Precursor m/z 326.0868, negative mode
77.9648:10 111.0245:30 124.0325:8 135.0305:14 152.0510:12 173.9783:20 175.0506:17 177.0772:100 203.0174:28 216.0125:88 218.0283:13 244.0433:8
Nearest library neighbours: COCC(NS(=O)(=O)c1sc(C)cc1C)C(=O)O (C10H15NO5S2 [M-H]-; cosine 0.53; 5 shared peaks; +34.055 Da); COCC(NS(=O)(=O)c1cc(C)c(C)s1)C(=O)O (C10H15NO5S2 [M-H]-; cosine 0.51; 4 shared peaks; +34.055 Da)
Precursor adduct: [M-H]-
What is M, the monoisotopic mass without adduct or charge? 327.0941
Molecular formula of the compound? C15H18FNO4S
Degrees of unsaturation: 7
MS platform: Orbitrap ID-X
CE: NCE 45%
